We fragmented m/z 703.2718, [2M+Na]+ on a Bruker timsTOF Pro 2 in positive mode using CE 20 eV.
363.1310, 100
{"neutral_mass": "340.1399", "formula": "C17H19F3N2O2"}
